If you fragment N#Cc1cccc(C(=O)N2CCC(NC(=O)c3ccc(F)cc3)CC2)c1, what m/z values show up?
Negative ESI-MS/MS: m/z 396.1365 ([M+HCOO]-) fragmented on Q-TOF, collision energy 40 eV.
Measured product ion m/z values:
30-100%: 138.0360 [C7H5FNO-] 254.0959 350.1340 [C20H17FN3O2-]
5-30%: 137.0386 137.0420 [C8H6FO-] 145.0409 [C8H5N2O-] 192.0801 192.0828 [C11H11FNO-] 193.0748 198.0660 [C11H8N3O-] 211.0882 [C13H11N2O-] 254.0867 348.1126 348.1322 350.1420 351.1271
